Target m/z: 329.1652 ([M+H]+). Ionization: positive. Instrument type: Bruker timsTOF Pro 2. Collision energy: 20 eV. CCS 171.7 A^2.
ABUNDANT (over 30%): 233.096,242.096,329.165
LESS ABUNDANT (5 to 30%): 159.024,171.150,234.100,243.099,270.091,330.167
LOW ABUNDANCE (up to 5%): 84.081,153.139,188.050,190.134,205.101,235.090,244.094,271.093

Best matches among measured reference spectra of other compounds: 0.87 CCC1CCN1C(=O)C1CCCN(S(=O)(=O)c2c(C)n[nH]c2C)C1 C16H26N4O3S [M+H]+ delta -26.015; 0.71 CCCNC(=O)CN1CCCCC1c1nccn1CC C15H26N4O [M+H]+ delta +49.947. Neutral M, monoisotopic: 328.1569. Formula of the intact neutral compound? C14H24N4O3S. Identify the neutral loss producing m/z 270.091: C3H9N. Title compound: 1-[(3,5-dimethyl-1H-pyrazol-4-yl)sulfonyl]-N-ethyl-N-methylpiperidine-3-carboxamide. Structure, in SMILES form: CCN(C)C(=O)C1CCCN(S(=O)(=O)c2c(C)n[nH]c2C)C1.
